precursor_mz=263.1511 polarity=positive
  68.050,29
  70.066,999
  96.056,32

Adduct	[M+H]+
Candidate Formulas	C13H18N4O2 (+3.2 ppm), C12H23ClN2O2 (-3.7 ppm), C8H19ClN8 (+6.5 ppm), C10H22N4O2S (-9.6 ppm); 9 CHNOPSFCl formulas within 10 ppm
Formula	C13H18N4O2
Fragments	96.056 C4H6N3+; 70.066 C4H8N+
Smiles	CCCC(=O)N1CCCC1C(=O)Nc1cnccn1
Instrument	Bruker timsTOF Pro 2
Collision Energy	60 eV
